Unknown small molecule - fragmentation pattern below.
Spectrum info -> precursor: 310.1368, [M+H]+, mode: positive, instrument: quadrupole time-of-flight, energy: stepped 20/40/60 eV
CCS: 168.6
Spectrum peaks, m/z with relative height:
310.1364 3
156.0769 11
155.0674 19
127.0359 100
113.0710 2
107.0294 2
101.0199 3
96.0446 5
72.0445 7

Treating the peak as [M+H]+ leaves a neutral of 310.1368 - 1.0073 = 309.1295 Da.
Formula: C15H17F2N3O2, +2.1 ppm, RDBE 8 (one of 31 candidates at 10 ppm).
Sub-formulas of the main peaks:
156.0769 C6H10N3O2+, loss of C9H8F2
155.0674 C9H9F2+, loss of C6H9N3O2
127.0359 C7H5F2+, loss of C8H13N3O2
96.0446 C5H6NO+, loss of C10H12F2N2O
Each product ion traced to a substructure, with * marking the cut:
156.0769 *NC(=O)NCc1cc(C)no1
155.0674 *C(CC)c1ccc(F)cc1F
127.0359 *C(*)c1ccc(F)cc1F
96.0446 *Cc1cc(C)no1
ID: CCC(NC(=O)NCc1cc(C)no1)c1ccc(F)cc1F  FORMULA: C15H17F2N3O2
